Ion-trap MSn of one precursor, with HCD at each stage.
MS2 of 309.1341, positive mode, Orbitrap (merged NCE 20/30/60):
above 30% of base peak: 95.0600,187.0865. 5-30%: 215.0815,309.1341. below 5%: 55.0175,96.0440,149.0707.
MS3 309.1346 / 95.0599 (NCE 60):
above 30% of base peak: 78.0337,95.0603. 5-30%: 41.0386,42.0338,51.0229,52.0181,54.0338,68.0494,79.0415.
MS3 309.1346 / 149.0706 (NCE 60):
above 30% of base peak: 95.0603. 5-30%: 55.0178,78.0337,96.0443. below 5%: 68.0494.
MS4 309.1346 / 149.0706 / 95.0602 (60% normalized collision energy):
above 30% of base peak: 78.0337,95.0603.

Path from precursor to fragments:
C17H17N4O2+, minus C12H10N2O2 gives C5H7N2+
C17H17N4O2+, minus C9H8N2O gives C8H9N2O+, minus C3H2O gives C5H7N2+
Selected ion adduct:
[M+H]+
Top-ranked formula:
C17H16N4O2
Canonical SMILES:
O=C(CCCc1nc(=O)c2ccccc2[nH]1)Nc1ccncc1
